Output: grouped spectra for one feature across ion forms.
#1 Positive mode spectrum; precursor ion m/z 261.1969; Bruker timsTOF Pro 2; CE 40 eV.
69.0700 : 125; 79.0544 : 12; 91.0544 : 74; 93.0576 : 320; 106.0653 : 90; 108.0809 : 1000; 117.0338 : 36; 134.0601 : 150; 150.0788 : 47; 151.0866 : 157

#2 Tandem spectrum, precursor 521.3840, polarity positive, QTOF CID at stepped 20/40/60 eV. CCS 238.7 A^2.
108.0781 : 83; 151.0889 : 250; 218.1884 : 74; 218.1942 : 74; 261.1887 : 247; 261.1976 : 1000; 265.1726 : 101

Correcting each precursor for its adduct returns 260.1896 from 261.1969 as [M+H]+, 260.1884 from 521.3840 as [2M+H]+.
Q: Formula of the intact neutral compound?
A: C16H24N2O
Q: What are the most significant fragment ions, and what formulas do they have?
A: from the [M+H]+ precursor, 151.0866 C8H11N2O+; 134.0601 C8H8NO+; 108.0809 C7H10N+; 93.0576 C6H7N+; 69.0700 C5H9+
Q: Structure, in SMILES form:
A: Cc1ccc(C(N)=O)cc1NCCCC1CCCC1
